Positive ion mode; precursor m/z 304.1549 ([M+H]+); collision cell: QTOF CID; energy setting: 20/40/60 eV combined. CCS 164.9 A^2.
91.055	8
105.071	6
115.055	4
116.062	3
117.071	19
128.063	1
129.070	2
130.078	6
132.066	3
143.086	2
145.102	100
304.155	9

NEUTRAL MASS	303.1471
FORMULA	C17H21NO4
FRAGMENTS	145.102 C11H13+; 130.078 C10H10+; 117.071 C9H9+; 105.071 C8H9+; 91.055 C7H7+
DIAGNOSTIC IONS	91.055 = benzyl/tropylium
SMILES	CC1(C(=O)N2CCOC(C(=O)O)C2)CCCc2ccccc21
